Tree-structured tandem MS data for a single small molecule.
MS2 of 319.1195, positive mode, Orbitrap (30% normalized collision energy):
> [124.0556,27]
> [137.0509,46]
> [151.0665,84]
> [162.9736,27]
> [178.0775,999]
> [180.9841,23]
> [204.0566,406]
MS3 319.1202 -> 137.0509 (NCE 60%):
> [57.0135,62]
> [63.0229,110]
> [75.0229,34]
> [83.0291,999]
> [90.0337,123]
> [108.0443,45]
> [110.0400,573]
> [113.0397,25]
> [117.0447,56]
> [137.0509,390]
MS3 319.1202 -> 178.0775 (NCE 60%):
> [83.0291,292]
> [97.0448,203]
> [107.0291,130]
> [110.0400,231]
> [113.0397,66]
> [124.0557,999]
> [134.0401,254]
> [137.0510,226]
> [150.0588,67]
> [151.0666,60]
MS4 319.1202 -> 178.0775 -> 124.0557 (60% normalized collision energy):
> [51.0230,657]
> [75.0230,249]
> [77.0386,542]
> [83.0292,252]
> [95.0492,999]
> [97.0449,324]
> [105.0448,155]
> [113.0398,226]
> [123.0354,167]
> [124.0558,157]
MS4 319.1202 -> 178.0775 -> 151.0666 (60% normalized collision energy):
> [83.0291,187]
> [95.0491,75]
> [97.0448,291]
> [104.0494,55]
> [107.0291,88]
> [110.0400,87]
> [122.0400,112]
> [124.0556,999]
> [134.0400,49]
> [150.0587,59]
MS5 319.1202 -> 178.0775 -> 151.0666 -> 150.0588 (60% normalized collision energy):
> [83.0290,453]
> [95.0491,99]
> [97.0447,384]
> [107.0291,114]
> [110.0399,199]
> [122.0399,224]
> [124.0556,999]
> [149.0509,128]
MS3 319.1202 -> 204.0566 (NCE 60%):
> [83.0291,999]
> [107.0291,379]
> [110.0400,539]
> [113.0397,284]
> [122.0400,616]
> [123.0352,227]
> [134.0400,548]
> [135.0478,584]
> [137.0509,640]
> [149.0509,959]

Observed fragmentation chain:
C15H16FN4O3+ -(C6H7NO3)-> C9H9FN3+ -(C2H2N2)-> C7H7FN+
C15H16FN4O3+ -(C6H7NO3)-> C9H9FN3+ -(CHN)-> C8H8FN2+ -(H)-> C8H7FN2+
C15H16FN4O3+ -(C5H9NO2)-> C10H7FN3O+
Q: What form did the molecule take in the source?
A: [M+H]+
Q: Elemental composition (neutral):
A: C15H15FN4O3
Q: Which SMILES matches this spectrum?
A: C(=O)(Nc1ccnn1-c1ccc(F)cc1)NC1CC(C(=O)O)C1
